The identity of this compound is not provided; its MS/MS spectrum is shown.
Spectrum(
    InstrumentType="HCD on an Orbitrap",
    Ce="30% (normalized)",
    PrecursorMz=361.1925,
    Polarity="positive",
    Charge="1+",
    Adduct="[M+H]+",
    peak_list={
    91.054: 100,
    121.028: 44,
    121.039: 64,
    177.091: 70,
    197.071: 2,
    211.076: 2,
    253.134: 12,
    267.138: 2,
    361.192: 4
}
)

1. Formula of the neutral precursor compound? C23H24N2O2
2. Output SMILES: CC(C)COc1ccc(C(=O)N(Cc2ccccc2)c2ccccn2)cc1
